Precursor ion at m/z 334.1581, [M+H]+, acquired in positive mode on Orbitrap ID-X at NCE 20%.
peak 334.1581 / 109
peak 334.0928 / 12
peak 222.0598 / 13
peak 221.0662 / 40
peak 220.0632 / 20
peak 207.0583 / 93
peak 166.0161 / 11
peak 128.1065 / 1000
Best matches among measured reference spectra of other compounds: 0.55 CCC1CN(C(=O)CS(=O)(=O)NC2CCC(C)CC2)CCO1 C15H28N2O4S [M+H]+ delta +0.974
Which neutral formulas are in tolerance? C17H23N3O2S (-0.8 ppm), C12H26F2NO5P (-2.5 ppm), C25H19N (-2.8 ppm); 23 CHNOPSFCl formulas within 5 ppm
Candidate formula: C17H23N3O2S
Parent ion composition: C17H24N3O2S+
Structure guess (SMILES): COc1ccc(-c2cnc(SCCNC(=O)C(C)(C)C)[nH]2)cc1
